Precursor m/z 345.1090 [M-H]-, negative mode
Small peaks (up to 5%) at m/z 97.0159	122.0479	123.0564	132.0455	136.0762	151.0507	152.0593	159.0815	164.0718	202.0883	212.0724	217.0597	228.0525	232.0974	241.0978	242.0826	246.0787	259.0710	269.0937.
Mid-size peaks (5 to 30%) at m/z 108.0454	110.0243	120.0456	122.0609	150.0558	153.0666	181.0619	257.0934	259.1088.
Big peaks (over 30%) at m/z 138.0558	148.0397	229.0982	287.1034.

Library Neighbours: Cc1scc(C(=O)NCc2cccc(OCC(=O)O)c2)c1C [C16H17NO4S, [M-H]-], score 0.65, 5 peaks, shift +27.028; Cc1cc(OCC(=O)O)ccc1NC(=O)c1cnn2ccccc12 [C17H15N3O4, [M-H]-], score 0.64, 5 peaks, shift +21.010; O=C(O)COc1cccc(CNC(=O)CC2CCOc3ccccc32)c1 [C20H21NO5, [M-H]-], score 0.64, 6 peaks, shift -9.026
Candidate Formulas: C17H18N2O6 (-0.6 ppm), C14H19FN2O7 (-3.9 ppm), C13H19F5N2OS (+7.1 ppm); 87 CHNOPSFCl formulas within 10 ppm
Formula: C17H18N2O6
Fragments: 287.1034 C15H15N2O4-; 229.0982 C13H13N2O2-; 138.0558 C7H8NO2-
Smiles: O=C(O)COc1cccc(CNC(=O)c2ncoc2C2CCCO2)c1
Instrument: Bruker timsTOF Pro 2
Collision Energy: 40 eV
Ccs: 261.1
